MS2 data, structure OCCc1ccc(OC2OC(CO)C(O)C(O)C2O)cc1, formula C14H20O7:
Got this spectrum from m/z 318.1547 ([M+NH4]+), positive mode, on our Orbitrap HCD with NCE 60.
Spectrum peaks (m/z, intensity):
strong (>30%): 69.0333 [C4H5O+] 85.0281 [C4H5O2+] 121.0647 [C8H9O+]
medium (5-30%): 43.0178 [C2H3O+] 53.0385 [C4H5+] 55.0177 [C3H3O+] 57.0334 [C3H5O+] 61.0282 [C2H5O2+] 73.0284 [C3H5O2+] 81.0333 [C5H5O+] 91.0543 [C7H7+] 93.0696 [C7H9+] 97.0282 [C5H5O2+] 103.0540 [C8H7+] 109.0280 [C6H5O2+]
